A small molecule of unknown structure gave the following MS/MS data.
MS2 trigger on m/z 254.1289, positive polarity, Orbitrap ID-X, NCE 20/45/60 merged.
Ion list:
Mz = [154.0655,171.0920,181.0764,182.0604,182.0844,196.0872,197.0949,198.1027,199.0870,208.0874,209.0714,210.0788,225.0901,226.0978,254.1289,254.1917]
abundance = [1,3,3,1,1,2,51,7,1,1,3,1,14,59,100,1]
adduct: [M+H]+
precursor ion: C15H16N3O+
fragments: 226.0978 C13H12N3O+, 225.0901 C13H11N3O+, 198.1027 C12H12N3+
formula: C15H15N3O
groups: aniline nitrogen; benzene ring; pyridine
smiles: CCOc1ccc2nc3cc(N)ccc3c(N)c2c1
name: Ethacridine
